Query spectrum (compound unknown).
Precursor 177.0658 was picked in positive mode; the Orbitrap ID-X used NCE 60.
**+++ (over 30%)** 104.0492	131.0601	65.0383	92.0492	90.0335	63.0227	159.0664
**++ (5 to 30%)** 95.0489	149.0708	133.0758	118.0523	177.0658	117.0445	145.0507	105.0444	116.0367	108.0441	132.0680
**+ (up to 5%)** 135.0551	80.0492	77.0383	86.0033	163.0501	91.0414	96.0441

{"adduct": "[M+H]+", "formula": "C9H8N2O2", "smiles": "Cn1cnc2cccc(C(=O)O)c21"}
